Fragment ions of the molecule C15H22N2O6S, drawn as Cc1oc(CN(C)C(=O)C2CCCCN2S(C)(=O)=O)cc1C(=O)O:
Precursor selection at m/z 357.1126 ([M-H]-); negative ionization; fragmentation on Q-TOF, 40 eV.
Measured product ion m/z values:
(78.9864 1.00) (CH3O2S-)
(235.1457 0.16) (C13H19N2O2-)
(124.0770 0.15) (C7H10NO-)
(181.0984 0.15) (C9H13N2O2-)
(63.9628 0.10) (O2S-)
(188.0391 0.08) (C7H10NO3S-)
(179.0826 0.08) (C9H11N2O2-)
(164.0597 0.06)
(93.0338 0.05) (C6H5O-)
(166.0746 0.03)
CCS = 190.0
